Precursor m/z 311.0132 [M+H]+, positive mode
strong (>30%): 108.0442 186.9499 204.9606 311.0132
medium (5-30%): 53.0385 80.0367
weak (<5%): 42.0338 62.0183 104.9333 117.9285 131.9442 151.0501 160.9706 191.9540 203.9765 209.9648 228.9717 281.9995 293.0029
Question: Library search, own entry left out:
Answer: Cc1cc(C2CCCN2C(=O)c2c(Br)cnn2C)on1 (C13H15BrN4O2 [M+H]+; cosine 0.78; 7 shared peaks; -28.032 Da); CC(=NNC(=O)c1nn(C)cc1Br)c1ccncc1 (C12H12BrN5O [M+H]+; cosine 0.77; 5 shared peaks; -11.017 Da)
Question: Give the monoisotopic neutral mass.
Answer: 310.0065
Question: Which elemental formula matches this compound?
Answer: C11H11BrN4O2
Question: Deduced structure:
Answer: C(=NNC(=O)c1c(Br)cnn1C)c1ccc(C)o1
Question: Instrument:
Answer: Orbitrap ID-X
Question: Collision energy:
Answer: stepped or merged NCE 20/30/60
